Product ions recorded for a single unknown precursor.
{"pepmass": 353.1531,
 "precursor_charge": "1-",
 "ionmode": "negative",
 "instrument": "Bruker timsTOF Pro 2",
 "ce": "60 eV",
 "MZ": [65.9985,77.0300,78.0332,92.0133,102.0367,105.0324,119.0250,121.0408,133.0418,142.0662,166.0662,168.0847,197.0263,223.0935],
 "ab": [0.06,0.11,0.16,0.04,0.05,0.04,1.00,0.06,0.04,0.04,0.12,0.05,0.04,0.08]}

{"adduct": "[M-H]-", "neutral_mass": "354.1580", "precursor_ion": "C20H21N2O4-", "fragments": "168.0847 C12H10N-, 102.0367 C7H4N-, 77.0300 C5H3N-", "formula": "C20H22N2O4", "rdbe": "11", "groups": "carboxylic acid; amide; benzene ring; pyridine", "smiles": "O=C(O)c1cc(C(=O)N(Cc2ccccc2)CC2CCOCC2)ccn1"}
